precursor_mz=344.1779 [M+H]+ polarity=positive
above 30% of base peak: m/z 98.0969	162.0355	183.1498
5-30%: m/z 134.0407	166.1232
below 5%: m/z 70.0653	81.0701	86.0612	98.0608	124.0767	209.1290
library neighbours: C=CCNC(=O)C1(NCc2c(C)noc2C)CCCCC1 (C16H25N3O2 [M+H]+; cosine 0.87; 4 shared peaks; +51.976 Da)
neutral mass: 343.1696
formula: C19H22FN3O2
precursor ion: C19H23FN3O2+
fragments: 183.1498 C10H19N2O+, 166.1232 C10H16NO+, 162.0355 C9H5FNO+, 134.0407 C8H5FN+, 98.0969 C6H12N+
groups: amide, lactam, benzene ring, indole, aryl fluoride
smiles: O=C(c1c[nH]c2cccc(F)c12)N1CCCC(N2CCCC2=O)CC1
instrument: Bruker timsTOF Pro 2
collision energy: 40 eV
ccs: 177.1
